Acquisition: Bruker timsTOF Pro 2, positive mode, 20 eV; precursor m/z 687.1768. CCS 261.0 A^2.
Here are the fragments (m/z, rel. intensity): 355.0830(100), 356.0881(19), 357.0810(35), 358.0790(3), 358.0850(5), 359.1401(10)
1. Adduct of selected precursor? [2M+Na]+
2. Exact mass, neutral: 332.0928
3. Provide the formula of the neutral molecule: C17H17ClN2O3
